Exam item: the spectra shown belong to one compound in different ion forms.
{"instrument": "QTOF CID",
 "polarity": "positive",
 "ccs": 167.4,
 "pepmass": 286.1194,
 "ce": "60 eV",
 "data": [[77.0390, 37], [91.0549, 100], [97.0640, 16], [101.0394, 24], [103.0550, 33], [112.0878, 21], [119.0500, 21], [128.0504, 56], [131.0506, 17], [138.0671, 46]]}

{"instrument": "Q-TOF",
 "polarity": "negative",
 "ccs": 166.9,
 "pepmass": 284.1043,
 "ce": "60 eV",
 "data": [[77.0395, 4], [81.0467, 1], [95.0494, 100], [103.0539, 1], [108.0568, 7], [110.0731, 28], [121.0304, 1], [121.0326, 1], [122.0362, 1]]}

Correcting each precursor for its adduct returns 285.1121 from 286.1194 as [M+H]+; 285.1116 from 284.1043 as [M-H]-.
Question: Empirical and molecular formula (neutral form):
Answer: C15H15N3O3
Question: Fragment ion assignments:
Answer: from the [M+H]+ precursor, 138.0671 C6H8N3O+; 128.0504 C9H6N+; 103.0550 C8H7+; 91.0549 C7H7+; 77.0390 C6H5+
Question: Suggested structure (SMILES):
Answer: Cc1cc(NC(=O)C2Cc3ccccc3C(=O)O2)n(C)n1
